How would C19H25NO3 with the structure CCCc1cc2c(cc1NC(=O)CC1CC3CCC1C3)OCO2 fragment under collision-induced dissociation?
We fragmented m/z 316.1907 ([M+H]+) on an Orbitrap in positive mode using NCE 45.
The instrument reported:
[67.0539, 262] [86.0961, 30] [94.0648, 22] [95.0852, 141] [105.0697, 38] [108.0441, 44] [109.1009, 379] [122.0598, 51] [122.0962, 116] [133.0647, 44] [135.0439, 39] [137.0470, 45] [138.0549, 255] [150.0912, 999] [163.0754, 138] [180.1021, 557] [274.1449, 61] [316.1913, 151]
